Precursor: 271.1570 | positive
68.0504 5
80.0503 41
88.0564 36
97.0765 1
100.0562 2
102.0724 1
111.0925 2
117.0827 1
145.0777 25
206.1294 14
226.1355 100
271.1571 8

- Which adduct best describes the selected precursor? [M+H]+
- Empirical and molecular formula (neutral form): C12H19FN4O2
- Calculated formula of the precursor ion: C12H20FN4O2+
- What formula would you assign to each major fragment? 226.1355 C11H17FN3O+, 145.0777 C6H10FN2O+, 88.0564 C4H7FN+, 68.0504 C4H6N+
- Which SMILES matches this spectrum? CCN(CCC#N)C(=O)CN1CC(F)CC1C(N)=O
- Instrument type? Bruker timsTOF Pro 2
- CE: stepped 20/40/60 eV
- CCS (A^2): 158.0
